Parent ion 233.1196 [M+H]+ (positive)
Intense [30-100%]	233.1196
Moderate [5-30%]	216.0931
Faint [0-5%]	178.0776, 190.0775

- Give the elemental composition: C12H13FN4
- List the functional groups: primary amine, benzene ring, aryl fluoride
- Elucidated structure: NC1CCc2nnc(-c3ccccc3F)n2C1
- Which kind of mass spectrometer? Orbitrap ID-X
- Which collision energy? NCE 20
